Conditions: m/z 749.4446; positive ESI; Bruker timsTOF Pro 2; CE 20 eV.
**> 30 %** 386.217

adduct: [2M+Na]+
formula: C18H29N5O3
precursor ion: C36H58N10NaO6+
